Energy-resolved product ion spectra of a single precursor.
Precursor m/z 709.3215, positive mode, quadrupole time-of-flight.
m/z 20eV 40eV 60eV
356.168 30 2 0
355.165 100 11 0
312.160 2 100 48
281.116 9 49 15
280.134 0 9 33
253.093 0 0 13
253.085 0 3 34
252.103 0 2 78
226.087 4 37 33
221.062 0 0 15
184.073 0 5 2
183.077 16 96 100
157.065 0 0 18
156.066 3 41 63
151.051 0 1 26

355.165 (C20H23N2O4+) dominates at low energy and 183.077 (C8H11N2O3+) at high energy.
1. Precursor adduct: [2M+H]+
2. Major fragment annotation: 355.165 C20H23N2O4+, 312.160 C19H22NO3+, 281.116 C18H17O3+, 280.134 C18H18NO2+, 252.103 C16H14NO2+, 226.087 C14H12NO2+, 183.077 C8H11N2O3+, 157.065 C11H9O+
3. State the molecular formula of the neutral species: C20H22N2O4
4. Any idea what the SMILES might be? CCOc1ccc2ccccc2c1C1NC(=O)N(C)C(C)=C1C(=O)OC
